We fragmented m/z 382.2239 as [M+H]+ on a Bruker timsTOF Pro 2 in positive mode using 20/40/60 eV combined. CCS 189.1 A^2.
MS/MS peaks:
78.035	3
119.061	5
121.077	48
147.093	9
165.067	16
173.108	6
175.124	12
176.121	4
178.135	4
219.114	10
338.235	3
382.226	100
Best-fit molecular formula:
C21H27N5O2
Inferred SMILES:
O=C(O)c1cccc(N2CCCC(CN3CCN(c4ccccn4)CC3)C2)n1
